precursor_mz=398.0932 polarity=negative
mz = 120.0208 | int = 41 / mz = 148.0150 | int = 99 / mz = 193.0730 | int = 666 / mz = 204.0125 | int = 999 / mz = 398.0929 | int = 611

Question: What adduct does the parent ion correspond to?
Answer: [M-H]-
Question: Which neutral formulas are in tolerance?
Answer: C18H17N5O4S (+0.9 ppm), C16H24Cl2FNO5 (-2.7 ppm), C11H24Cl2FN3O7 (+7.4 ppm); 173 CHNOPSFCl formulas within 10 ppm
Question: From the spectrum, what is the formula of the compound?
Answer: C18H17N5O4S
Question: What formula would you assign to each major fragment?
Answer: 204.0125 C10H6NO2S-, 193.0730 C8H9N4O2-, 148.0150 C6H2N3O2-
Question: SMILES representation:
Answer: CN(C)C(=O)Cn1cc(NC(=O)c2cnc(-c3ccc4c(c3)OCO4)s2)cn1
Question: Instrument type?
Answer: Bruker timsTOF Pro 2
Question: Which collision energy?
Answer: 20 eV
Question: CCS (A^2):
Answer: 204.9
